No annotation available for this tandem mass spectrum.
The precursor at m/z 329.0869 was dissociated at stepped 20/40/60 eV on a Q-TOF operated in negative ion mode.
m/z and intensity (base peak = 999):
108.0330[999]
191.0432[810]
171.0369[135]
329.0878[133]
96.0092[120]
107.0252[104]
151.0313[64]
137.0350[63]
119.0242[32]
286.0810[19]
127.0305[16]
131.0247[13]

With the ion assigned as [M-H]-, the free molecule has mass 329.0869 + 1.0073 = 330.0942.
Candidate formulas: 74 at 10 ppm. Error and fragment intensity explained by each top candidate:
C13H13F3N4O3 +0.6 ppm, 100%
C11H10N10O3 +1.3 ppm, 100%
C16H12F2N4O2 +4.1 ppm, 100%
Peak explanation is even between C13H13F3N4O3 and C11H10N10O3. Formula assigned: C13H13F3N4O3 (+0.6 ppm, RDBE 8).
Subformula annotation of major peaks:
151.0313 C7H4FN2O-, loss of C6H8F2N2O2
137.0350 C6H5N2O2-, loss of C7H7F3N2O
119.0242 C6H3N2O-, loss of C7H9F3N2O2
108.0330 C5H4N2O-, loss of C8H8F3N2O2
107.0252 C5H3N2O-, loss of C8H9F3N2O2
Here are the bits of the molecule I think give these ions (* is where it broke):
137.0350 *C(=O)NCc1cc(C)no1
119.0242 *C(=O)Nc1ccc(*)nc1
108.0330 *Nc1ccc(O*)nc1
107.0252 *Nc1ccc(O*)nc1
The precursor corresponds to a C13H13F3N4O3 species with structure Cc1cc(CNC(=O)Nc2ccc(OCC(F)(F)F)nc2)on1.
